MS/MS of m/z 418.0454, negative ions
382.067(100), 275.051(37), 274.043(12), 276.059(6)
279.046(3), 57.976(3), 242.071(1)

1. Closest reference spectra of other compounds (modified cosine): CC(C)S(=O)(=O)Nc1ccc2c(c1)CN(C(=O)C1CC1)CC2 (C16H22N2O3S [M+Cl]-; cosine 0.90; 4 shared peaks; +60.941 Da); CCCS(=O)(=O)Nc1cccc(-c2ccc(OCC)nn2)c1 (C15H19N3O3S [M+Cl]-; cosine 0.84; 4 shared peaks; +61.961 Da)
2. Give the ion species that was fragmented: [M+Cl]-
3. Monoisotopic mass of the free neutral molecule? 383.0762
4. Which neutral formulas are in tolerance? C18H19ClFNO3S (+0.5 ppm), C19H17N3O2S2 (-0.6 ppm), C14H9F4N7O2 (+1.6 ppm), C11H16ClF2N7O2S (+4.5 ppm); 80 CHNOPSFCl formulas within 5 ppm
5. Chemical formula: C19H17N3O2S2
6. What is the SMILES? CC(C)S(=O)(=O)c1ccc2nccc(Nc3ccc4scnc4c3)c2c1
7. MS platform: Orbitrap ID-X, MSn scans merged into one pseudo-MS2
8. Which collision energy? NCE 15/20/40/60 merged
